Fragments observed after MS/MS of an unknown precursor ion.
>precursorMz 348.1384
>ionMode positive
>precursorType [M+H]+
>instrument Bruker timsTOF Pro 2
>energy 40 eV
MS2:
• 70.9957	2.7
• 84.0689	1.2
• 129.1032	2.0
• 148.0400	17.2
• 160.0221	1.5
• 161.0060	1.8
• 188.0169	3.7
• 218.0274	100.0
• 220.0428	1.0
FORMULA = C17H21N3O3S
GROUPS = alcohol, tertiary amine, benzene ring, piperazine, thiazole
SMILES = OCCN1CCN(Cc2csc(-c3ccc4c(c3)OCO4)n2)CC1
